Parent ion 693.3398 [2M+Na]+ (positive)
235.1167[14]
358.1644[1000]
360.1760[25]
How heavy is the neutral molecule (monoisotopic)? 335.1746. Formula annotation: C19H21N5O. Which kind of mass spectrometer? Bruker timsTOF Pro 2. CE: 20/40/60 eV combined. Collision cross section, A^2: 251.1.
